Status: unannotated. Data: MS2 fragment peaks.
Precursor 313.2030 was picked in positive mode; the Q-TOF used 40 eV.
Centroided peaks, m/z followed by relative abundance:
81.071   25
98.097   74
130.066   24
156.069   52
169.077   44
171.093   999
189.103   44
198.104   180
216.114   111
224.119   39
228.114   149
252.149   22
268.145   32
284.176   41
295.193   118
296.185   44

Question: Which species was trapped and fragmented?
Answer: [M+H]+
Question: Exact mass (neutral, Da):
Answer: 312.1950
Question: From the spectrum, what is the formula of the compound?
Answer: C18H24N4O
Question: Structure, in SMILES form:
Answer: CN(C)c1cc(C(=O)NC2CCNC2(C)C)nc2ccccc12
